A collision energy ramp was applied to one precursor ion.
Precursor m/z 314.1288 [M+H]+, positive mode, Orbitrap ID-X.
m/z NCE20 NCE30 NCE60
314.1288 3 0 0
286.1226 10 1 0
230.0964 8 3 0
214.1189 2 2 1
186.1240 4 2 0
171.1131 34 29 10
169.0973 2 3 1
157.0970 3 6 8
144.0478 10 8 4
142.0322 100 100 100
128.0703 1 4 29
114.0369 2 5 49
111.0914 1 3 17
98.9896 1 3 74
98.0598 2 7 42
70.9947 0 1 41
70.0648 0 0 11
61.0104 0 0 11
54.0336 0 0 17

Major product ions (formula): 171.1131 C8H15N2O2+, 128.0703 C6H10NO2+, 111.0914 C6H11N2+, 98.0598 C5H8NO+, 70.0648 C4H8N+, 54.0336 C3H4N+. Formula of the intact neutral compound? C12H19N5O3S. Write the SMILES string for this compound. COC(=O)N1CCN(CCNC(=O)c2snnc2C)CC1.
